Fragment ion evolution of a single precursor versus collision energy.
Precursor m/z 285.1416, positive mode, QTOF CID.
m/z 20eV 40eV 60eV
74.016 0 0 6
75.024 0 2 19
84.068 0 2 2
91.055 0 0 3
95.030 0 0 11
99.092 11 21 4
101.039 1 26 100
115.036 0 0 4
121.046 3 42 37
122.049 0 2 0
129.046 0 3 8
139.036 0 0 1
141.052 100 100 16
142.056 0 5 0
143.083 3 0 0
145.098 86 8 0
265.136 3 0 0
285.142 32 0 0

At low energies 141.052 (C8H7F2+) dominates the spectrum; 101.039 (C8H5+) does so at high energies.
Adduct: [M+H]+
Fragments: 145.098 C6H13N2O2+, 141.052 C8H7F2+, 101.039 C8H5+, 99.092 C5H11N2+
Formula: C14H18F2N2O2
Smiles: CC(c1ccc(F)cc1F)N1CCN(CC(=O)O)CC1
